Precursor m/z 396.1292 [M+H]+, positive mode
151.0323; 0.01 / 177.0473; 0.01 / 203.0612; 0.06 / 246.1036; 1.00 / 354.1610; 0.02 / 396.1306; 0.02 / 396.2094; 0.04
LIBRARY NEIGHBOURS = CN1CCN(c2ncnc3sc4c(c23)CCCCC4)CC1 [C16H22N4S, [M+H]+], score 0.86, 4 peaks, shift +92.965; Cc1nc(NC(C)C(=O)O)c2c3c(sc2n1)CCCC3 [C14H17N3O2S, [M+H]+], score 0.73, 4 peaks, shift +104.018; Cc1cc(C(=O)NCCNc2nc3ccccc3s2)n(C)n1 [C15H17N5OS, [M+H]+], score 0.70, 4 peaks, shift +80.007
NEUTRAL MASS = 395.1216
FORMULA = C20H18FN5OS
FRAGMENTS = 246.1036 C13H13FN3O+, 203.0612 C11H8FN2O+
RDBE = 14
SMILES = Cn1nc(-c2ccc(F)cc2)cc1C(=O)NCCn1ccc(-c2ccsc2)n1
INSTRUMENT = Orbitrap ID-X
COLLISION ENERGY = NCE 30
